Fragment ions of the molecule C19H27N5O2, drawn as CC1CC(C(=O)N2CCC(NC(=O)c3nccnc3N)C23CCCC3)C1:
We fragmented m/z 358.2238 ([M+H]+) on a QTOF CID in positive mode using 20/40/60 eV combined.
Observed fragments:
Strong [> 30 %] at m/z 79.0545 [C6H7+], 107.0859 [C8H11+], 114.0916 [C6H12NO+], 124.1126 [C8H14N+], 220.1700 [C14H22NO+], 245.1400 [C13H17N4O+].
Medium [5–30 %] at m/z 69.0704 [C5H9+], 94.0403 [C4H4N3+], 97.0651 [C6H9O+], 126.0920 [C7H12NO+], 358.2245 [C19H28N5O2+].
Ion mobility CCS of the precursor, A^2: 189.5
